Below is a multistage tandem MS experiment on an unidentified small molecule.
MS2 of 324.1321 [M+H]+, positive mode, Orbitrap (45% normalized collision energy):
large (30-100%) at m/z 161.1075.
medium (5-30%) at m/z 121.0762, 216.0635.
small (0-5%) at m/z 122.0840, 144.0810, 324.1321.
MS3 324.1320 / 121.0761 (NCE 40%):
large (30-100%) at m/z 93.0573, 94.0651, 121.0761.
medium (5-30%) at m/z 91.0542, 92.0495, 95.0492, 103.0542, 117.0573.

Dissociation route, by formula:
C16H17F3N3O+, minus C9H8F3NO gives C7H9N2+
What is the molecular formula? C16H16F3N3O
Putative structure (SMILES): Cc1cc(N2CCC(Oc3ccc(C(F)(F)F)cn3)C2)ccn1
